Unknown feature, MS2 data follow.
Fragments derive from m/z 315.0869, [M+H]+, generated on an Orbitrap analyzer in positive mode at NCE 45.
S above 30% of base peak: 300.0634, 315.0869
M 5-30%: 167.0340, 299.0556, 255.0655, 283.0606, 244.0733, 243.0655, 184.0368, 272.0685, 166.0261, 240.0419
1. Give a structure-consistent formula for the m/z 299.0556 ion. C16H11O6+
2. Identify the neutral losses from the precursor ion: CH3 (a methyl radical) to 300.0634; CH4O (methanol) to 283.0606
3. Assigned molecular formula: C17H14O6
4. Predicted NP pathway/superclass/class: Shikimates and Phenylpropanoids > Isoflavonoids > Isoflavones
5. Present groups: phenol, methoxy, benzene ring
6. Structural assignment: COc1ccc(-c2coc3cc(O)c(OC)cc3c2=O)cc1O
7. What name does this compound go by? Odoratin
